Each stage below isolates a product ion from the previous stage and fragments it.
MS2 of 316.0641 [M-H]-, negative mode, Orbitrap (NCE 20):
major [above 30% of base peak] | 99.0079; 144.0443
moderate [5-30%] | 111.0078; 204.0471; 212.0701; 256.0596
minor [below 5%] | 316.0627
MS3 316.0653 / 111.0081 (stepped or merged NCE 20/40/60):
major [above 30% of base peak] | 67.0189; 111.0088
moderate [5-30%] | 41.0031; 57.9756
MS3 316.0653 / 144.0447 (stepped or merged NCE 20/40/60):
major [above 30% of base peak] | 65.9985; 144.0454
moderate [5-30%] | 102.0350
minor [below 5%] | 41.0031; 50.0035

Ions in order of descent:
C16H14NO4S-, minus C11H11NOS gives C5H3O3-
C16H14NO4S-, minus C7H8O3S gives C9H6NO-
- Give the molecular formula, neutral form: C16H15NO4S
- What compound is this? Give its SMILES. O=C(O)CC1CC(C(=O)c2ccccc2)=C2SCCN2C1=O
- State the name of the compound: (8-benzoyl-5-oxo-2,3,6,7-tetrahydro-5H-[1,3]thiazolo[3,2-a]pyridin-6-yl)acetic acid
